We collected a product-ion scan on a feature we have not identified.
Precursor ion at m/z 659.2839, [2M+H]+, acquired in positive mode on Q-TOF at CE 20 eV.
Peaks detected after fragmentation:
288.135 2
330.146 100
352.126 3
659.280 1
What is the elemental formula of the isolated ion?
C34H39N6O8+
What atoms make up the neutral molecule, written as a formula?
C17H19N3O4
2D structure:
o1nc(-c2ccc3c(c2)OCCO3)nc1C1(C)CCN(C(C)=O)C1
Name:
1-{3-[3-(2,3-dihydro-1,4-benzodioxin-6-yl)-1,2,4-oxadiazol-5-yl]-3-methylpyrrolidin-1-yl}ethan-1-one
